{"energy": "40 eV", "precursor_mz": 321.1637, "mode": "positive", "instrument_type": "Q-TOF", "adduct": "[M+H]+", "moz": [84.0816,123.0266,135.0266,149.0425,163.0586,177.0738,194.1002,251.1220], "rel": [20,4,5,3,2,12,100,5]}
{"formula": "C17H24N2O2S", "fragments": "194.1002 C11H16NS+, 177.0738 C11H13S+, 84.0816 C5H10N+", "smiles": "CCCC(=O)NCC(=O)N1CCC(CSc2ccccc2)C1"}
